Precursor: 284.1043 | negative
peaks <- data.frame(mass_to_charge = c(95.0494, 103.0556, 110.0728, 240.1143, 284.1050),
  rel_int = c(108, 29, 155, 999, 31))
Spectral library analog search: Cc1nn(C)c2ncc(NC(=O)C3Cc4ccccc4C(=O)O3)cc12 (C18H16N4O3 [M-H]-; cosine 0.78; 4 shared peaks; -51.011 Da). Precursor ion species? [M-H]-. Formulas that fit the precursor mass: C15H15N3O3 (+0.8 ppm), C12H22ClF2NS (-4.8 ppm), C10H24ClN3S2 (+5.5 ppm), C15H15F4N (-8.7 ppm), C11H21ClFNO4 (-9.6 ppm); 29 CHNOPSFCl formulas within 10 ppm. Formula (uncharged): C15H15N3O3. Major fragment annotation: 240.1143 C14H14N3O-, 110.0728 C5H8N3-, 95.0494 C6H7O-. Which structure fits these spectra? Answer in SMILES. Cc1cc(NC(=O)C2Cc3ccccc3C(=O)O2)n(C)n1. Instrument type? Bruker timsTOF Pro 2. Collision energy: stepped 20/40/60 eV. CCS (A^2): 166.9.
